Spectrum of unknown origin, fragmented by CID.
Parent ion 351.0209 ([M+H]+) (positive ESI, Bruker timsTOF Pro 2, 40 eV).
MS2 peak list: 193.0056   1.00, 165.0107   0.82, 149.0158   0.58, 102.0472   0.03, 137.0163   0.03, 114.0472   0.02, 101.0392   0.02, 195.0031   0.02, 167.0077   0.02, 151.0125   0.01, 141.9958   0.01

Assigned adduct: [M+H]+. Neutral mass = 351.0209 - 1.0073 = 350.0136 Da.
Elemental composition C15H11ClN2O4S (+2.3 ppm, RDBE 11), picked from 144 formulas within 10 ppm.
Main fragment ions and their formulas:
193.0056 C10H6ClO2+, loss of C5H6N2O2S
165.0107 C9H6ClO+, loss of C6H6N2O3S
149.0158 C9H6Cl+, loss of C6H6N2O4S
102.0472 C8H6+, loss of C7H6ClN2O4S
Fragment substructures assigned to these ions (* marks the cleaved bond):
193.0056 *C(=O)C1=Cc2cc(Cl)ccc2OC1
165.0107 *C1=Cc2cc(Cl)ccc2OC1
This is 2-{[(6-chloro-2H-chromen-3-yl)formamido]methyl}-1,3-thiazole-4-carboxylic acid (C15H11ClN2O4S): O=C(NCc1nc(C(=O)O)cs1)C1=Cc2cc(Cl)ccc2OC1
